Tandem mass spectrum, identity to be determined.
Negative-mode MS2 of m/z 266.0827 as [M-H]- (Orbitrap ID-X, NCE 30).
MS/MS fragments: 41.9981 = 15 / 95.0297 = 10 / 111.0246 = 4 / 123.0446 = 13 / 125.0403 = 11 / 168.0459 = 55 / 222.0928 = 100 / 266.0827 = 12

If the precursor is [M-H]-, then M = 266.0827 + 1.0073 = 267.0900 Da.
Mass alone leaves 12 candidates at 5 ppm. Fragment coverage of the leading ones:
C8H15ClFN5O2 +0.5 ppm, 73%
C7H15FN5O3P +1.2 ppm, 100%
C9H19ClN3O2P -1.4 ppm, 90%
C13H14FNO4 -2.7 ppm, 100%
C8H17N3O5S +4.1 ppm, 40%
Tie-break: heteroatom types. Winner C13H14FNO4 (-2.7 ppm, RDBE 7); runner-up C7H15FN5O3P needs more element kinds.
Explaining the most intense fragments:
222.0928 C12H13FNO2-, loss of carbon dioxide (CO2)
125.0403 C7H6FO-, loss of C6H7NO3
111.0246 C6H4FO-, loss of C7H9NO3
95.0297 C6H4F-, loss of C7H9NO4
41.9981 CNO-, loss of C12H13FO3; cyanate
Final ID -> COc1cc(C(=O)N2CCC(C(=O)O)C2)ccc1F | C13H14FNO4
